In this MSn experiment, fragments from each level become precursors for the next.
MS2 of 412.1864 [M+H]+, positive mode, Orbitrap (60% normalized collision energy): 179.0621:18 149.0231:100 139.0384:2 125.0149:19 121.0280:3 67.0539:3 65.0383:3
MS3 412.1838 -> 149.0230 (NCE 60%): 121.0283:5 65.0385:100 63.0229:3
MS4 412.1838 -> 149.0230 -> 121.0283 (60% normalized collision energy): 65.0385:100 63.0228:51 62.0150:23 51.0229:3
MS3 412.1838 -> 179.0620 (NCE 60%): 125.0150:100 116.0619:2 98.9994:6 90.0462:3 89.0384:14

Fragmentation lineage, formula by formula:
C22H26N3O5+ -(C14H21N3O2)-> C8H5O3+ -(CO)-> C7H5O2+
Formula	C22H25N3O5
Smiles	Cc1oc(C2CCN(C(=O)c3ccc4c(c3)OCO4)CC2)nc1C(=O)N1CCCC1
Name	1-(2H-1,3-BENZODIOXOLE-5-CARBONYL)-4-[5-METHYL-4-(PYRROLIDINE-1-CARBONYL)-1,3-OXAZOL-2-YL]PIPERIDINE
